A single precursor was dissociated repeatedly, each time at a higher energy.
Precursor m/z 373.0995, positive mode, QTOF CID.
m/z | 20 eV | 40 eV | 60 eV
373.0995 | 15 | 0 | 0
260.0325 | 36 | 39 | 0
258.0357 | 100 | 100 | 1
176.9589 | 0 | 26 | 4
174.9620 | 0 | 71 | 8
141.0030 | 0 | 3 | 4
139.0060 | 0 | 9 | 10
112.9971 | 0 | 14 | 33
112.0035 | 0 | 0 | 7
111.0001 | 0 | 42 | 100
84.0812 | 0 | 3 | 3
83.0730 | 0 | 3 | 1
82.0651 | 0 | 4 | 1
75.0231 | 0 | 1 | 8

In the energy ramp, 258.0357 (C11H13ClNO2S+) starts as the base peak and 111.0001 (C6H4Cl+) ends as it.
Adduct	[M+H]+
Fragments	258.0357 C11H13ClNO2S+, 174.9620 C6H4ClO2S+, 111.0001 C6H4Cl+
Formula	C16H21ClN2O4S
Smiles	O=C(C1CCCCN1S(=O)(=O)c1ccccc1Cl)N1CCOCC1
